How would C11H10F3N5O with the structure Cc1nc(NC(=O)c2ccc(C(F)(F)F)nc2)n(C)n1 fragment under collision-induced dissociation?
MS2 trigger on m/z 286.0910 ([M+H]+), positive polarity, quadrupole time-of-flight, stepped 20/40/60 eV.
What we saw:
75.004 | 4; 96.025 | 15; 114.066 | 6; 126.016 | 18 C6H2F2N+; 146.022 | 84 C6H3F3N+; 174.017 | 41 C7H3F3NO+; 268.081 | 24 C11H9F3N5+; 286.092 | 100 C11H11F3N5O+
CCS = 162.7
